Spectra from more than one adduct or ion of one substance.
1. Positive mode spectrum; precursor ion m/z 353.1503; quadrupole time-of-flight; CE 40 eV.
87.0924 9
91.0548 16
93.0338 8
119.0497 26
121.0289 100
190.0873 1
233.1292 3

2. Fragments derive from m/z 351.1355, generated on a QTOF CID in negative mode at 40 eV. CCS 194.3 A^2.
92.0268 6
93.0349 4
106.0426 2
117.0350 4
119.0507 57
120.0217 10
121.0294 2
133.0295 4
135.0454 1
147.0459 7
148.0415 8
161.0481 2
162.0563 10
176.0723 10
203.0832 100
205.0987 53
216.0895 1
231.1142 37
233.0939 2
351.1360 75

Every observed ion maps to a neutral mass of 352.1430 from 353.1503 as [M+H]+, 352.1428 from 351.1355 as [M-H]-.
MolecularFormula:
C20H20N2O4
Interpreted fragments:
from the [M+H]+ precursor, 121.0289 C7H5O2+, 119.0497 C8H7O+, 93.0338 C6H5O+, 91.0548 C7H7+, 87.0924 C4H11N2+
Write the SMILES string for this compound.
c12ccccc1C(C(=O)N1CCN(C(=O)c3ccc(O)cc3)CC1)CO2
